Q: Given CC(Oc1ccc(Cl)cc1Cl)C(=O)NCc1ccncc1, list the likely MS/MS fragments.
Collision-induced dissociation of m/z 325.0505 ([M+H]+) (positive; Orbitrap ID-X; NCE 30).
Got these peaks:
106.0649 42
107.0602 731 C6H7N2+
108.0680 89 C6H8N2+
135.0914 36 C8H11N2+
164.0944 999 C9H12N2O+
325.0508 365 C15H15Cl2N2O2+
